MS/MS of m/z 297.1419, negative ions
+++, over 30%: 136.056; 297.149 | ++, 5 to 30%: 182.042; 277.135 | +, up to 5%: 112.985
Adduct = [M-H]-
Candidate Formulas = C15H20F2N2O2 (-0.4 ppm), C9H22N4O7 (+1.1 ppm), C16H24FO2P (-2.1 ppm), C10H18N8O3 (-3.4 ppm), C18H22N2S (-4.0 ppm); 15 CHNOPSFCl formulas within 5 ppm
Formula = C15H20F2N2O2
Fragments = 277.135 C15H18FN2O2-; 136.056 C8H7FN-
Smiles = CC1(C)OCCC1NC(=O)NCc1ccc(C(F)F)cc1
Instrument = Orbitrap ID-X
Collision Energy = NCE 20
